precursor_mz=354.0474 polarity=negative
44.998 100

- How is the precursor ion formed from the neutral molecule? [M+HCOO]-
- Best-fit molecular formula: C14H15NO3S2
- Write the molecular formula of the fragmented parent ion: C15H16NO5S2-
- Rings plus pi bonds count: 8
- Structure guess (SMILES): CS(=O)(=O)C1CCN(C(=O)c2ccc3sccc3c2)C1
- Instrument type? Orbitrap ID-X
- Which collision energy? stepped or merged NCE 15/20/60
